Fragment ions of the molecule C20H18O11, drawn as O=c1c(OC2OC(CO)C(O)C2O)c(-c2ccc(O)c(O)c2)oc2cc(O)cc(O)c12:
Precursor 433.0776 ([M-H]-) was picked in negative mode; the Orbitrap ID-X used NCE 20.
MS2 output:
peak_mz  int
300.026  37
301.034  100
433.076  63
